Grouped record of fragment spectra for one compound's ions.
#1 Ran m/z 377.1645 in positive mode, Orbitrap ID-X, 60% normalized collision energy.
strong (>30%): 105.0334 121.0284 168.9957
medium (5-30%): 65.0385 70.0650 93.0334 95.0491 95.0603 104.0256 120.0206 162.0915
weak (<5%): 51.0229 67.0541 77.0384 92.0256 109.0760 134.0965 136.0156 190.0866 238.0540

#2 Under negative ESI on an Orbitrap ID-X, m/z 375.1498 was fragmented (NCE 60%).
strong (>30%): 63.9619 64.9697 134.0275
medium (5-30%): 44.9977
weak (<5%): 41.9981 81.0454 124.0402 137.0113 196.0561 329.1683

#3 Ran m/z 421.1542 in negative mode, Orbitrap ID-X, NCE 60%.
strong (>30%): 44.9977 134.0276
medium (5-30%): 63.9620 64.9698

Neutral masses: 376.1572 from 377.1645 as [M+H]+; 376.1571 from 375.1498 as [M-H]-; 376.1560 from 421.1542 as [M+HCOO]-.
1. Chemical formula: C18H24N4O3S
2. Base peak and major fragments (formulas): from the [M+HCOO]- precursor, 134.0276 C4H8NO2S-; 64.9698 HO2S-; 63.9620 O2S-
3. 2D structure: Cn1cc(CCCNC(=O)c2cccc(S(=O)(=O)N3CCCC3)c2)cn1
